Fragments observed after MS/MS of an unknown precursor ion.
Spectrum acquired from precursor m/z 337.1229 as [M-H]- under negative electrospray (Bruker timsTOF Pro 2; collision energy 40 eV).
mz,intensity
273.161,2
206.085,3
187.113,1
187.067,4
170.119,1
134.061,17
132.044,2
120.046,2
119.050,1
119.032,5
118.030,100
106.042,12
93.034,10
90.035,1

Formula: C16H22N2O4S
Smiles: c12ccccc1onc2CS(=O)(=O)NC1CC(C)(C)OC1(C)C
